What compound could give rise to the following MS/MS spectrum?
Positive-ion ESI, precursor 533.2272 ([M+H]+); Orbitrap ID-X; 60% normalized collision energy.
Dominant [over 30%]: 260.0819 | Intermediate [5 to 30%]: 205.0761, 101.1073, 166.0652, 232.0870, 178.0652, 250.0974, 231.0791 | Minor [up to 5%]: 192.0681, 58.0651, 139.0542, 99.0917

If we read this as [M+H]+, the neutral should be 533.2272 - 1.0073 = 532.2199 Da.
Entry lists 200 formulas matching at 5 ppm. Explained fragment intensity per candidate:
C24H33N6O6P 0.0 ppm, 100%
C29H27F3N6O +0.1 ppm, 100%
C28H38Cl2N4S +0.9 ppm, 100%
NOTE: C29H27F3N6O and C24H33N6O6P tie on coverage -> reporting C29H27F3N6O (+0.1 ppm, RDBE 18)
Annotated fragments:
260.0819 C16H10N3O+, loss of C13H18F3N3
232.0870 C15H10N3+, loss of C14H18F3N3O
101.1073 C5H13N2+, loss of C24H15F3N4O
99.0917 C5H11N2+, loss of C24H17F3N4O
58.0651 C3H8N+, loss of C26H20F3N5O
Predicted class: Benzene and substituted derivatives / Anilides
Conclusion: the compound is FC(F)(F)c1cc(NC(=O)c2ccc(C)c(C#Cc3cnc4ccnn4c3)c2)ccc1CN1CCN(C)CC1, formula C29H27F3N6O.
